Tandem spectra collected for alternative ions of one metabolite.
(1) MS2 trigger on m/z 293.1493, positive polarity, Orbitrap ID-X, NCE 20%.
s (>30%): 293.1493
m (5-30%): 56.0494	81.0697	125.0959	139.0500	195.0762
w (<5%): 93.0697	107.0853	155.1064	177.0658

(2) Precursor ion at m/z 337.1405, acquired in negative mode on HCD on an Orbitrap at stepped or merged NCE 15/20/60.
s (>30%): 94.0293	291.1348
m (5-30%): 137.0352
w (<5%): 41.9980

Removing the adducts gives 292.1420 from 293.1493 as [M+H]+, 292.1423 from 337.1405 as [M+HCOO]-.
- Neutral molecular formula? C15H20N2O4
- Fragmentation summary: from the [M+H]+ precursor, 195.0762 C9H11N2O3+, 139.0500 C6H7N2O2+, 125.0959 C8H13O+, 81.0697 C6H9+, 56.0494 C3H6N+
- Assigned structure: O=C(NC1CCOC2(CCOCC2)C1)c1cncc(O)c1
